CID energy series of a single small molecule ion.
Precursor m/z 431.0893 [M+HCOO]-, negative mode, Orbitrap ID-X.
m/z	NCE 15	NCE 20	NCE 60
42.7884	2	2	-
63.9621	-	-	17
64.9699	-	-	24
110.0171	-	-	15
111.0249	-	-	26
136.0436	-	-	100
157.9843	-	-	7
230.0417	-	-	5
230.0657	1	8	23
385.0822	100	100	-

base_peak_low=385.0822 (C17H16F3N2O3S-); base_peak_high=136.0436 (C4H10NO2S-)
1. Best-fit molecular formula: C17H17F3N2O3S
2. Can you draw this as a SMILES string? CCC(C)NS(=O)(=O)c1ccc(F)c(C(=O)Nc2ccc(F)c(F)c2)c1
